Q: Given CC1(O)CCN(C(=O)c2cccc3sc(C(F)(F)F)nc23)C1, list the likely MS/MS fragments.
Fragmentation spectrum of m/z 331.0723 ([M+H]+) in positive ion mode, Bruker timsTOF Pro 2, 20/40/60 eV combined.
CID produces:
BEGIN PEAKS
106.9955	4
132.9986	12
201.9939	25 "C8H3F3NS+"
229.9902	100 "C9H3F3NOS+"
313.0624	23 "C14H12F3N2OS+"
331.0729	12 "C14H14F3N2O2S+"
END PEAKS
Ion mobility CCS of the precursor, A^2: 166.0
